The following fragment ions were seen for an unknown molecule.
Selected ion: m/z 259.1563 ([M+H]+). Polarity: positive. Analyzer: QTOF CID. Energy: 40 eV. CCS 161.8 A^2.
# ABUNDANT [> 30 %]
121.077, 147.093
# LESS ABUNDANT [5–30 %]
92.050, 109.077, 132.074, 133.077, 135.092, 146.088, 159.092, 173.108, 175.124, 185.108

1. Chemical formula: C14H18N4O
2. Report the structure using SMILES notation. Cc1cccc(N2CCC(c3nc(C)no3)CC2)n1
3. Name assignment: 2-methyl-6-[4-(3-methyl-1,2,4-oxadiazol-5-yl)piperidin-1-yl]pyridine
